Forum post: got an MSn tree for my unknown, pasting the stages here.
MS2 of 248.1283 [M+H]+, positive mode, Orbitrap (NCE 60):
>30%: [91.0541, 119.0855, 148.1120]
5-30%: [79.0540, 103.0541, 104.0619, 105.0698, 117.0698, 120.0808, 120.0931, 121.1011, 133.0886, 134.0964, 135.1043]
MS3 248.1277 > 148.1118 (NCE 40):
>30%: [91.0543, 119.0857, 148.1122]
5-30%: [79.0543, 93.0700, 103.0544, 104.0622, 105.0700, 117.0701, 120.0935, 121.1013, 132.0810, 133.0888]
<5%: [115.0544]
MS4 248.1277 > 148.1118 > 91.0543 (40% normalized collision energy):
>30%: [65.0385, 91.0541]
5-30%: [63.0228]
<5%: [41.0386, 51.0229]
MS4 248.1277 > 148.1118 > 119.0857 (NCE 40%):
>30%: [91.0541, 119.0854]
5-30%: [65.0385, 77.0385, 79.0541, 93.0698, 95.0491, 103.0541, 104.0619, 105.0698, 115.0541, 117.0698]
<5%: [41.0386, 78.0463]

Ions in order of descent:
C14H18NO3+ -(C4H4O3)-> C10H14N+ -(C3H7N)-> C7H7+
C14H18NO3+ -(C4H4O3)-> C10H14N+ -(CH3N)-> C9H11+
1. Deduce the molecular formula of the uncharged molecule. C14H17NO3
2. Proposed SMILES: Cc1cc(C)c(N2CC(C(=O)O)CC2=O)c(C)c1
